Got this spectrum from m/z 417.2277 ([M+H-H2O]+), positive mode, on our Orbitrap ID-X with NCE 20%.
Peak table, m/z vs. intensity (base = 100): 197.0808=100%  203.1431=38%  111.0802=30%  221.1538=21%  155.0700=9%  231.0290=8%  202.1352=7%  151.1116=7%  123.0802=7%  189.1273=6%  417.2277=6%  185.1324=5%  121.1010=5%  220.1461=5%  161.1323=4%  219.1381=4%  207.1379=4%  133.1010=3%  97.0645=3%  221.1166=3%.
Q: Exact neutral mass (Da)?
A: 434.2305
Q: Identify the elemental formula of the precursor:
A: C24H33O6+
Q: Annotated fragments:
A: 221.1538 C14H21O2+; 203.1431 C14H19O+; 197.0808 C10H13O4+; 155.0700 C8H11O3+; 111.0802 C7H11O+
Q: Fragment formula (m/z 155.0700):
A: C8H11O3+
Q: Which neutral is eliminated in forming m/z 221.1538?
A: C10H12O4
Q: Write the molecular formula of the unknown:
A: C24H34O7
Q: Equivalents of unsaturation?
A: 8
Q: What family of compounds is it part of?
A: Lipids and lipid-like molecules > Fatty Acyls > Fatty alcohols
Q: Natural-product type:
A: Polyketides; Linear polyketides; Open-chain polyketides
Q: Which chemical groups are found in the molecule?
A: alcohol, methoxy, epoxide
Q: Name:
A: Verrucosidinol
Q: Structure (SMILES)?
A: O=c1oc(C(C)(O)C(O)C(C)=CC(C)=CC2(C)OC(C)C3(C)OC23)c(C)c(OC)c1C
